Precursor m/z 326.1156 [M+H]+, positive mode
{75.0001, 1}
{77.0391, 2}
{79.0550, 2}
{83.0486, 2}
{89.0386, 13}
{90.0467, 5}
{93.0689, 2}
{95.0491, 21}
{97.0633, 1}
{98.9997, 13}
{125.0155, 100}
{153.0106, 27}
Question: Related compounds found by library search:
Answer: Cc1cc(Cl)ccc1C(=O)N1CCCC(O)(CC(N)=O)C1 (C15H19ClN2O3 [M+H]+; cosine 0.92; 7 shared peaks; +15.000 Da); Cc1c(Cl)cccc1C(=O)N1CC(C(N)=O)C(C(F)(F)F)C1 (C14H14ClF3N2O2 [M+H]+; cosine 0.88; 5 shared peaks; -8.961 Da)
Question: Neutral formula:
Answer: C16H20ClNO4
Question: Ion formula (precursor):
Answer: C16H21ClNO4+
Question: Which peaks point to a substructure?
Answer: 125.0155 = chlorobenzyl, 77.0391 = phenyl
Question: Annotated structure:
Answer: Cc1cc(Cl)cc(C(=O)NCC(C(=O)O)C2CCOCC2)c1
Question: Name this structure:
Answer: 3-[(3-chloro-5-methylphenyl)formamido]-2-(oxan-4-yl)propanoic acid
Question: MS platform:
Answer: Bruker timsTOF Pro 2
Question: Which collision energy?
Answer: 60 eV
Question: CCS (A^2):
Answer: 177.6
